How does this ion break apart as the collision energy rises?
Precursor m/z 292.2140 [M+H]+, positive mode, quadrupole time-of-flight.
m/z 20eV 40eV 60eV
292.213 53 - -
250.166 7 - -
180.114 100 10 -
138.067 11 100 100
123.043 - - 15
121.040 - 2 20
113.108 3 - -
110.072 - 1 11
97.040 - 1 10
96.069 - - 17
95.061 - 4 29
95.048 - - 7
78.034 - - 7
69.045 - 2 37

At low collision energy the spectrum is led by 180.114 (C9H14N3O+); at high energy, 138.067 (C6H8N3O+) takes over.
- Exercise: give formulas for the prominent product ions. 180.114 C9H14N3O+; 138.067 C6H8N3O+; 121.040 C6H5N2O+; 110.072 C5H8N3+; 96.069 C5H8N2+; 95.061 C5H7N2+; 69.045 C3H5N2+
- Suggest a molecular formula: C15H25N5O
- Putative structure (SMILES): Cc1nn(C(C)C)c(C)c1NC(=O)N(CCC#N)C(C)C
